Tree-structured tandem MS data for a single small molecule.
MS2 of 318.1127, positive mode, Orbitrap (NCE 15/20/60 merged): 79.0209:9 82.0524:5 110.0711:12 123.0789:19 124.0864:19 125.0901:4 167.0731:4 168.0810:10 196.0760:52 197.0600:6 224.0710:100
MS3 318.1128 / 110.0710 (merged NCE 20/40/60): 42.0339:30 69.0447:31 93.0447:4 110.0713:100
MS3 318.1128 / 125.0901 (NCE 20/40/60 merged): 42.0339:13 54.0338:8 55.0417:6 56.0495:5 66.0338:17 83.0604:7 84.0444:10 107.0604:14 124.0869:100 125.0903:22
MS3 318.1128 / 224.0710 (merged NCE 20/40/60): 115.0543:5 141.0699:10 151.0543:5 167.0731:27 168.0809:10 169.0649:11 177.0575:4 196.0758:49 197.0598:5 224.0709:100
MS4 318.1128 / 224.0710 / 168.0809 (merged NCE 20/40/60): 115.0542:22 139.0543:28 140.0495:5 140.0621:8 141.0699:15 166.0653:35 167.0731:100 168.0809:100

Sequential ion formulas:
C20H16NO3+, minus C6H6O gives C14H10NO2+, minus C2O2 gives C12H10N+
How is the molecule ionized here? [M+H]+. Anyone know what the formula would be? C20H15NO3. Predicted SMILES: O=C1Nc2ccccc2C1(c1ccc(O)cc1)c1ccc(O)cc1. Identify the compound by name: Oxyphenisatin.
